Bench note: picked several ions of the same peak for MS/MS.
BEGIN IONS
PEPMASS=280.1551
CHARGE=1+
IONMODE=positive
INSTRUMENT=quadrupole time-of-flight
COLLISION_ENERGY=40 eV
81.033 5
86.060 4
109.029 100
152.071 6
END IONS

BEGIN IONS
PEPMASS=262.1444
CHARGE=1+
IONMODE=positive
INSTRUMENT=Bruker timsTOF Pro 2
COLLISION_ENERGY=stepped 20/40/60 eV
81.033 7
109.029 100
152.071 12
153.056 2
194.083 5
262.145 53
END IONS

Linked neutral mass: 279.1478 from 280.1551 as [M+H]+; 279.1477 from 262.1444 as [M+H-H2O]+
formula	C15H21NO4
fragments	from the [M+H-H2O]+ precursor, 194.083 C10H12NO3+; 152.071 C8H10NO2+; 109.029 C6H5O2+; 81.033 C5H5O+
smiles	Cc1cc(C(=O)N2CCOCC2C2CCCC2O)co1
name	2-[4-(5-methylfuran-3-carbonyl)morpholin-3-yl]cyclopentan-1-ol
